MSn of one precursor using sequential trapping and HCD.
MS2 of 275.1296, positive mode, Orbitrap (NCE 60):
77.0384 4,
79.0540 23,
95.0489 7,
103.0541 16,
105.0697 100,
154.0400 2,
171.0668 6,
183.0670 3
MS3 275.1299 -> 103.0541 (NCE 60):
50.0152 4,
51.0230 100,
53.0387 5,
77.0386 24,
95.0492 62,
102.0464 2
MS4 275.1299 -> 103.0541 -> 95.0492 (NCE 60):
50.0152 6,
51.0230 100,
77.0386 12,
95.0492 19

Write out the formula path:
C17H15N4+ -(C9H8N4)-> C8H7+
{"adduct": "[M+H]+", "formula": "C17H14N4", "smiles": "N#Cc1ccc2ncnc(NCCc3ccccc3)c2c1", "name": "Senexin A"}
